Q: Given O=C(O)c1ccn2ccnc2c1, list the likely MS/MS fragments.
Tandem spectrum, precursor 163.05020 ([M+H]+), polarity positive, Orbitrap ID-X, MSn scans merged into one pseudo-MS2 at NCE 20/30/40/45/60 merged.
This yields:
51.02287:88 63.02284:172 64.01811:39 66.03360:22 78.03364:176 90.03372:116 96.04430:309 117.04462:507 [C7H5N2+] 118.05248:92 [C7H6N2+] 119.06030:225 [C7H7N2+] 135.05516:588 [C7H7N2O+] 163.05018:1000 [C8H7N2O2+]
